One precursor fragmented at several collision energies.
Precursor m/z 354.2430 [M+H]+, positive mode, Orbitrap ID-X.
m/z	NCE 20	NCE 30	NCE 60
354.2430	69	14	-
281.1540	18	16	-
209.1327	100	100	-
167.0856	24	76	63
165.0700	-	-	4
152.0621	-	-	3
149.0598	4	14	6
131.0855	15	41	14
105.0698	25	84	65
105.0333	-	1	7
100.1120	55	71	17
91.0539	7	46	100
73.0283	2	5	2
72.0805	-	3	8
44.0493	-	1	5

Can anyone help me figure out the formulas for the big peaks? 281.1540 C19H21O2+; 209.1327 C16H17+; 167.0856 C13H11+; 131.0855 C10H11+; 100.1120 C6H14N+. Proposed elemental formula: C23H31NO2. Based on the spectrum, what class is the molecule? Diphenylmethanes. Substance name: proadifen. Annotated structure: CCCC(C(=O)OCCN(CC)CC)(c1ccccc1)c1ccccc1.
